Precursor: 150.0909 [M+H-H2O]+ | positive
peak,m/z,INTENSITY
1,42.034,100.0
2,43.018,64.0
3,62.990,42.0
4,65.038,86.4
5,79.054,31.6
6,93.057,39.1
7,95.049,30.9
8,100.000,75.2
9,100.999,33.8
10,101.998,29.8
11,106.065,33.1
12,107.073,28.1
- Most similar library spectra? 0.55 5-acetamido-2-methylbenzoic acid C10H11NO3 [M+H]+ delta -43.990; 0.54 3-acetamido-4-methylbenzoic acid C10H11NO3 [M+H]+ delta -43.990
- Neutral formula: C9H13NO2
- Annotated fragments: 65.038 C5H5+; 43.018 C2H3O+; 42.034 C2H4N+
- Which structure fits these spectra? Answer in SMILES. C1(C)CC(=O)C(C(C)=O)=C(C)N1
- Instrument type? Orbitrap ID-X
- Collision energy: NCE 60
